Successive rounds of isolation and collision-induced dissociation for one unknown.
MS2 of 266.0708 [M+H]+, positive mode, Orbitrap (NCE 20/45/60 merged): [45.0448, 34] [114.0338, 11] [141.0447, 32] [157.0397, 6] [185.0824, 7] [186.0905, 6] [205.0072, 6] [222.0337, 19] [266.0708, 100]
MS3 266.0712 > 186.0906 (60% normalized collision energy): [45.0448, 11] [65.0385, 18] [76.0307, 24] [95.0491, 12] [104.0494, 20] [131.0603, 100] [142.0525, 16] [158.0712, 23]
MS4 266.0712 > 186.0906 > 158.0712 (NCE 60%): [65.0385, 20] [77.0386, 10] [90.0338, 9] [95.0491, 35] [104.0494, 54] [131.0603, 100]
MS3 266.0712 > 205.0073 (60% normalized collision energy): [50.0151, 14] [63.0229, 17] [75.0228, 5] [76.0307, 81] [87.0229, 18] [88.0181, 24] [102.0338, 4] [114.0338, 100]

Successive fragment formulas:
C10H12N5O2S+ -(H2NO2S)-> C10H10N4+ -(CH2N)-> C9H8N3+
C10H12N5O2S+ -(CH7N3)-> C9H5N2O2S+
1. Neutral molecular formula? C10H11N5O2S
2. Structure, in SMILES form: Nc1cc(Nc2ccc(S(N)(=O)=O)cc2)ncn1
3. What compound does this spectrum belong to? 4-[(6-AMINO-4-PYRIMIDINYL)AMINO]BENZENESULFONAMIDE
